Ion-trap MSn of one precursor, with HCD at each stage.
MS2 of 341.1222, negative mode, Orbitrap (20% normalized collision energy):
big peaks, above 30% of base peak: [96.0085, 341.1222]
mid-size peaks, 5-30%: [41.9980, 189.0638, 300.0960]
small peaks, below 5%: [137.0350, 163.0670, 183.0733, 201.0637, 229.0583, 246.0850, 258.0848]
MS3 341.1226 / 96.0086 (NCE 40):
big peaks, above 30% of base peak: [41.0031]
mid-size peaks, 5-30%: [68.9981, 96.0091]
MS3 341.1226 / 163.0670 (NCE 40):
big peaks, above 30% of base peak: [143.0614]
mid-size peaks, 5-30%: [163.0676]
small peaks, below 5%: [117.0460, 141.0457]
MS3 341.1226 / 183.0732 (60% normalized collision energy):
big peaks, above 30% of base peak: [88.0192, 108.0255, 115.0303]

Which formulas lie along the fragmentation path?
C15H16F3N4O2-, minus C6H8F2N2O2 gives C9H8FN2-
C15H16F3N4O2-, minus C6H7FN2O2 gives C9H9F2N2-
- which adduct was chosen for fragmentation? [M-H]-
- Molecular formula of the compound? C15H17F3N4O2
- Annotated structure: Cc1cc(CNC(=O)Cn2nc(C(F)(F)F)c3c2CCCC3)on1
